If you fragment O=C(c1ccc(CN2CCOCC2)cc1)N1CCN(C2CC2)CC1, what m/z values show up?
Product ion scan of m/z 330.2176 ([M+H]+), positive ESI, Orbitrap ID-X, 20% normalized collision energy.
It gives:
DOMINANT (>30%): m/z 204.102 215.155 243.149 330.218
MINOR (<5%): m/z 119.049 124.100 125.107
